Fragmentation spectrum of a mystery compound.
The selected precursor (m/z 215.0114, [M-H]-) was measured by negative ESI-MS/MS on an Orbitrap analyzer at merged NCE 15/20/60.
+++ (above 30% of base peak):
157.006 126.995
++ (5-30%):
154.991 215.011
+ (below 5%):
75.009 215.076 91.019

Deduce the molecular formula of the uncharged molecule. C9H9ClO4
Structural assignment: O=C(O)COc1ccc(Cl)cc1CO
Proper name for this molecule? Cloxyfonac
